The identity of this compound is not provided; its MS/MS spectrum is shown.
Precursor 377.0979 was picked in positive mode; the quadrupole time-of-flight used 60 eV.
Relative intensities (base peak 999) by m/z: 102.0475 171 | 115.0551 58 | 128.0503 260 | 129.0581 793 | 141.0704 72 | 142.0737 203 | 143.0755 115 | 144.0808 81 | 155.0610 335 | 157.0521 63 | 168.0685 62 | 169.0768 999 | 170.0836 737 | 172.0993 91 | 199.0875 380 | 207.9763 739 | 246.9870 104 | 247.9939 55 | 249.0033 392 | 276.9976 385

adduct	[M+H]+
formula	C17H21BrN4O
smiles	Cc1nn(-c2ccc(C(=O)N3CCNC(C)C3)cc2)c(C)c1Br
